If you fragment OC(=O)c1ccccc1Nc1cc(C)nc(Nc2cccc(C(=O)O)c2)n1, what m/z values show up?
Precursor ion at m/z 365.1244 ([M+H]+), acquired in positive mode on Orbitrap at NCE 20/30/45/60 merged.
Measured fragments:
m/z|Abund|Annotation
82.0285|3|
89.0384|9|C7H5+
116.0493|9|
144.0442|20|
145.0395|6|
162.0547|13|
163.0500|3|
185.0708|35|
186.0548|10|
232.0866|3|
233.0707|3|
260.0814|17|
273.1132|7|C17H13N4+
275.0925|6|C16H11N4O+
288.0766|9|C17H10N3O2+
301.1083|24|C18H13N4O+
306.0872|49|
329.1029|12|C19H13N4O2+
347.1135|41|C19H15N4O3+
365.1244|100|C19H17N4O4+
